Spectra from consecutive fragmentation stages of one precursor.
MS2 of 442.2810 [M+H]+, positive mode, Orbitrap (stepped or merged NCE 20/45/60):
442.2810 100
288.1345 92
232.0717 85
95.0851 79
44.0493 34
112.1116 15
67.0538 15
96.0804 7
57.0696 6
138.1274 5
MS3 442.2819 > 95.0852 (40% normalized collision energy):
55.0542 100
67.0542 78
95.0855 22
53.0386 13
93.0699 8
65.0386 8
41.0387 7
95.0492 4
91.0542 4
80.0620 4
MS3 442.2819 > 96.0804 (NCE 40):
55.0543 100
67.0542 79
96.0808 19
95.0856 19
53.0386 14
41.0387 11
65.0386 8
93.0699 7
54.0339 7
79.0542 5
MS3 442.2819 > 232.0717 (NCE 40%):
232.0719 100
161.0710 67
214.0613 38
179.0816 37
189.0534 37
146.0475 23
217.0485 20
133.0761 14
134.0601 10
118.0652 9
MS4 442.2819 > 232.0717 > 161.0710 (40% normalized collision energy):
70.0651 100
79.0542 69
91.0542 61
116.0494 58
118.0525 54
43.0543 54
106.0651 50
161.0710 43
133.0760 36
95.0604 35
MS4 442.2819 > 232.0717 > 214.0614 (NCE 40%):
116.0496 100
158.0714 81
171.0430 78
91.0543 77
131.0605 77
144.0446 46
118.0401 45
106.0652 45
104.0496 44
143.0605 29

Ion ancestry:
C24H36N5O3+ -(C17H25N5O3)-> C7H11+
C24H36N5O3+ -(C18H26N4O3)-> C6H10N+
C24H36N5O3+ -(C13H26N2)-> C11H10N3O3+ -(H2O)-> C11H8N3O2+
1. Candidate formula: C24H35N5O3
2. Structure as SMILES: c12nc(C(C)C)cc(C(=O)N3CCCC34CCN(C)CC4)c1c(=O)[nH]c(=O)n2CC(C)C
